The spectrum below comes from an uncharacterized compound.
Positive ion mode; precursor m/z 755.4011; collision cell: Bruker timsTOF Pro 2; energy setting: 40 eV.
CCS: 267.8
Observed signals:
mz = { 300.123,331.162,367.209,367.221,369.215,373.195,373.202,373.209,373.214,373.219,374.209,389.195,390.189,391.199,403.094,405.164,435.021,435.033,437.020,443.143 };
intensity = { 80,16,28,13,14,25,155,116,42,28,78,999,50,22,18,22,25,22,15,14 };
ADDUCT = [2M+Na]+
NEUTRAL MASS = 366.2056
PRECURSOR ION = C42H52N8NaO4+
FRAGMENTS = 389.195 C21H26N4NaO2+
FORMULA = C21H26N4O2
RDBE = 11
GROUPS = amide; benzene ring; piperidine; pyrazole
SMILES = CC(=O)Nc1c[nH]nc1C1CCCN(C(=O)C2(C)CCc3ccccc32)C1
